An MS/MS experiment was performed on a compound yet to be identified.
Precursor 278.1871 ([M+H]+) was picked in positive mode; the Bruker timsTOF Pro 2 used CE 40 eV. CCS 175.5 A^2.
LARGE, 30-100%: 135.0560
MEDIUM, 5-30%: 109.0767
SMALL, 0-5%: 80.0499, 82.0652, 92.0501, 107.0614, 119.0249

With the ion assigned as [M+H]+, the free molecule has mass 278.1871 - 1.0073 = 277.1798.
Candidates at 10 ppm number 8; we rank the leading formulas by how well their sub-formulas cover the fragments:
C15H23N3O2 +2.9 ppm, 100%
C12H24FN3O3 -1.2 ppm, 99%
C8H23N9S +0.4 ppm, 97%
The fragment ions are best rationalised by C15H23N3O2 (delta +2.9 ppm, RDBE 6).
The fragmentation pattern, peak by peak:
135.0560 C7H7N2O+, loss of C8H17NO
109.0767 C6H9N2+, loss of C9H15NO2
Fragmentation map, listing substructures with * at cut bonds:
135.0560 *C(=O)Nc1cncc(C)c1
109.0767 *Nc1cncc(C)c1
Our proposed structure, Cc1cncc(NC(=O)NCC2CCOC2C(C)C)c1, matches the formula C15H23N3O2.
